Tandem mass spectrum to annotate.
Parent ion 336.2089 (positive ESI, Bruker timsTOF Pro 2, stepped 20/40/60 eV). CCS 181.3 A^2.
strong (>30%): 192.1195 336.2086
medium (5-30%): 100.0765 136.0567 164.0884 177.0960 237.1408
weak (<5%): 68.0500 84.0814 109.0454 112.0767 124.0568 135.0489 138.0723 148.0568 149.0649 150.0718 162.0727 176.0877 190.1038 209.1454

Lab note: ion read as [M+H]+, so M = 336.2089 - 1.0073 = 335.2016 Da.
Mass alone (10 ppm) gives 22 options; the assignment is C18H26FN3O2, error +2.1 ppm, RDBE 7.
Subformula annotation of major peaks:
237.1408 C13H18FN2O+, loss of C5H9NO
192.1195 C12H15FN+, loss of C6H12N2O2
164.0884 C10H11FN+, loss of C8H16N2O2
136.0567 C8H7FN+, loss of C10H20N2O2
100.0765 C5H10NO+, loss of C13H17FN2O
Candidate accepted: COC1CNC(C(=O)NC2CCCN(c3ccc(F)cc3C)C2)C1, C18H26FN3O2.
FYI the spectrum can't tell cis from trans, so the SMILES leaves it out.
